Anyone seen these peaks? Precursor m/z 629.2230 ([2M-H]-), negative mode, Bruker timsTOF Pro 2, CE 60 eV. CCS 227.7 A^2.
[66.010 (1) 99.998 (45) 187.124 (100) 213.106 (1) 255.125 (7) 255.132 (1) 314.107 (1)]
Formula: C15H17N5OS
Smiles: CCc1cccc2c(CCNC(=O)Nc3nncs3)c[nH]c12
